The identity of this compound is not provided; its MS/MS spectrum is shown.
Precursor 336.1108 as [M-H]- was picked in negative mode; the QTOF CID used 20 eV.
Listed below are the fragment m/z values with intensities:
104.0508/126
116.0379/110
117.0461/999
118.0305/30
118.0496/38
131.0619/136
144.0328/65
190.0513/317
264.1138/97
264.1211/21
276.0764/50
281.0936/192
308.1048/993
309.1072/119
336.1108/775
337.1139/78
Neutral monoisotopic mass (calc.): 337.1175. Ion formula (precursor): C17H14N5O3-. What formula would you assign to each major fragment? 190.0513 C10H8NO3-; 118.0305 C7H4NO-; 104.0508 C7H6N-. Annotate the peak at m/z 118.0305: C7H4NO-. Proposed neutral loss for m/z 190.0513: C7H6N4. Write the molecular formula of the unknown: C17H15N5O3. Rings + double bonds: 13. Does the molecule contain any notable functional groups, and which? ester; amide; methoxy; benzene ring. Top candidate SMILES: COC(=O)c1ccc(CNC(=O)c2ccc(-n3cnnn3)cc2)cc1.
